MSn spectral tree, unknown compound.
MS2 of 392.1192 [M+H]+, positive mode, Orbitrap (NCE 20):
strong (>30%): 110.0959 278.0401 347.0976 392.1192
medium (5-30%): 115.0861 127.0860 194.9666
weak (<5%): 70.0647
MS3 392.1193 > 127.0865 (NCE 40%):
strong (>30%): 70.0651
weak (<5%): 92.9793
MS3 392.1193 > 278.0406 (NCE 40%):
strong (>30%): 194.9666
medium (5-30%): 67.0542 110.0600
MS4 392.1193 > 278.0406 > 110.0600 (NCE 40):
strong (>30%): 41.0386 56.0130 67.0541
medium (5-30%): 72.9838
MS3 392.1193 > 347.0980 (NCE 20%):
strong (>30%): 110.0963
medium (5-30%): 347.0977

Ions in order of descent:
C19H23ClN3O2S+ -(C13H12ClNOS)-> C6H11N2O+
C19H23ClN3O2S+ -(C5H10N2O)-> C14H13ClNOS+ -(C8H5ClS)-> C6H8NO+
C19H23ClN3O2S+ -(CH3NO)-> C18H20ClN2OS+
1. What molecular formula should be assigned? C19H22ClN3O2S
2. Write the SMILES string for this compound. NC(=O)C1CCCN1C1CCN(C(=O)c2cc3c(Cl)cccc3s2)CC1
3. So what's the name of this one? 1-[1-(4-chloro-1-benzothiophene-2-carbonyl)piperidin-4-yl]pyrrolidine-2-carboxamide
